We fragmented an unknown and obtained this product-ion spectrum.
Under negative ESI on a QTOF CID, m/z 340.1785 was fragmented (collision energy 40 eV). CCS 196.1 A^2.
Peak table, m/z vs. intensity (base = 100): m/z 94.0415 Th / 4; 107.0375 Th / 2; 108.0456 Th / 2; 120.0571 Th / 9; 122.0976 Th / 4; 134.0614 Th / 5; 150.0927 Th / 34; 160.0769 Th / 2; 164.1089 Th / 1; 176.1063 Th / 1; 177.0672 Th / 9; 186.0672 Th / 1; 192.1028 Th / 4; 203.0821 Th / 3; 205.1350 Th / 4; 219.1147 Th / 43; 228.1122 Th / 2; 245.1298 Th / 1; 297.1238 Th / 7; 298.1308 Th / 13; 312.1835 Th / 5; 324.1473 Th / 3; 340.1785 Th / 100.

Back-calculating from [M-H]-, 340.1785 + 1.0073 yields a neutral mass of 341.1858 Da.
32 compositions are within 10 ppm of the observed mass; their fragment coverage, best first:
C18H23N5O2 +1.8 ppm, 94%
C15H24FN5O3 -1.6 ppm, 79%
C15H27N5O2S -8.1 ppm, 76%
Fragment-based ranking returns C18H23N5O2; error = +1.8 ppm, RDBE = 10.
Consistent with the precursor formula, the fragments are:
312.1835 C17H22N5O-, loss of carbon monoxide (CO)
298.1308 C15H16N5O2-, loss of propene (C3H6)
297.1238 C15H15N5O2-, loss of C3H7
219.1147 C12H15N2O2-, loss of C6H7N3
177.0672 C9H9N2O2-, loss of C9H13N3
150.0927 C9H12NO-, loss of C9H10N4O
134.0614 C8H8NO-, loss of C10H14N4O
122.0976 C8H12N-, loss of C10H10N4O2
120.0571 C6H6N3-, loss of C12H16N2O2
Substructure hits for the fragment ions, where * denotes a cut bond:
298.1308 *Cc1cc(C(=O)N2CCN(c3ncccn3)CC2)cc(O)n1
297.1238 *Cc1cc(C(=O)N2CCN(c3ncccn3)CC2)cc(O)n1
150.0927 *c1cc(O)nc(CC(C)C)c1
Formula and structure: C18H23N5O2; c1(C(=O)N2CCN(c3ncccn3)CC2)cc(O)nc(CC(C)C)c1
